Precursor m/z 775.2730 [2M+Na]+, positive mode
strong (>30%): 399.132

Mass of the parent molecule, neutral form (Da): 376.1423. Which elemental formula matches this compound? C22H20N2O4. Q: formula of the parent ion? C44H40N4NaO8+. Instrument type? Bruker timsTOF Pro 2. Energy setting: 20 eV. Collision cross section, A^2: 269.9.
